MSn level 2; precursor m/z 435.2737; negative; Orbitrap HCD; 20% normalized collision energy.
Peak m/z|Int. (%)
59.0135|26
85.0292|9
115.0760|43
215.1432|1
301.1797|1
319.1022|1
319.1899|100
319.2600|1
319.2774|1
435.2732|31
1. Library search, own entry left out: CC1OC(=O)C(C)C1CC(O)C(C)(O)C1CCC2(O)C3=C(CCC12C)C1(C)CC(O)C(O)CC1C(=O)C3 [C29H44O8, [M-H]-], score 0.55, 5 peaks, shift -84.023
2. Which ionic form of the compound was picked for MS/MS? [M-H]-
3. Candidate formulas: C18H37FN6O5 (+0.1 ppm), C26H41FO2S (-0.4 ppm), C19H41FN6S2 (-1.9 ppm), C25H40O6 (-3.5 ppm), C26H38F2O3 (+4.8 ppm); 21 CHNOPSFCl formulas within 5 ppm
4. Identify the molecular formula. C25H40O6
5. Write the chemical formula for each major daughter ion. 319.1899 C19H27O4-, 115.0760 C6H11O2-, 85.0292 C4H5O2-, 59.0135 C2H3O2-
6. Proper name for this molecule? Simvastatin acid
7. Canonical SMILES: CCC(C)(C)C(=O)OC1CC(C)C=C2C=CC(C)C(CCC(O)CC(O)CC(=O)O)C21
